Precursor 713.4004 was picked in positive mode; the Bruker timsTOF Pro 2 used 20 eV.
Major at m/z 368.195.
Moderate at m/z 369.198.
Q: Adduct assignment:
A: [2M+Na]+
Q: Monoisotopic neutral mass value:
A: 345.2052
Q: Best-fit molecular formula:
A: C19H27N3O3
Q: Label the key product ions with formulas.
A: 368.195 C19H27N3NaO3+
